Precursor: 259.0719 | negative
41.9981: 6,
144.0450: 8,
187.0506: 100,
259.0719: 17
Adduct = [M-H]-
Candidate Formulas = C9H16F3O3P (+1.0 ppm), C13H12N2O4 (-2.0 ppm), C14H13FN2S (+3.2 ppm); 10 CHNOPSFCl formulas within 5 ppm
Formula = C13H12N2O4
Fragments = 187.0506 C10H7N2O2-, 144.0450 C9H6NO-, 41.9981 CNO-
Groups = carboxylic acid, amide, benzene ring, pyridine
Smiles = O=C(O)CCNC(=O)c1cc2ccccc2c(=O)[nH]1
Instrument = Orbitrap ID-X
Collision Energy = 20% (normalized)
